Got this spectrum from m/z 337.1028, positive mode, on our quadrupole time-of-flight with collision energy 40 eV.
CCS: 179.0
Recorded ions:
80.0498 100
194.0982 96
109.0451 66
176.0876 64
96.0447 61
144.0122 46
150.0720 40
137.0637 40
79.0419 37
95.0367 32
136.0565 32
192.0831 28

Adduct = [M+H]+
Formula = C16H17FN2O3S
Smiles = CC1CN(S(=O)(=O)c2cccnc2)CC(c2ccc(F)cc2)O1
